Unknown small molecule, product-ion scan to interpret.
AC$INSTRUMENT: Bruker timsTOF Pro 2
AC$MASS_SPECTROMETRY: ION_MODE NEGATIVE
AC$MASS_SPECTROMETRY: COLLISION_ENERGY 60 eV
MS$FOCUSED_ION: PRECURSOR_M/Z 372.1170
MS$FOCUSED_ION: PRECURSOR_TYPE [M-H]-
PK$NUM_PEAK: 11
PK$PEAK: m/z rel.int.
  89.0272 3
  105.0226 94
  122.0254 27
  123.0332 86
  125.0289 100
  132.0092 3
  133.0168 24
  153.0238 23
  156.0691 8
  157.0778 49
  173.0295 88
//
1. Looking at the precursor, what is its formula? C19H16F2N3O3-
2. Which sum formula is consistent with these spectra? C19H17F2N3O3
3. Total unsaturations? 12
4. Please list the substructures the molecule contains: amide; methoxy; benzene ring; imidazole
5. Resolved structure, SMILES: COc1ccc(NC(=O)c2nc(-c3ccccc3)[nH]c2C)cc1OC(F)F
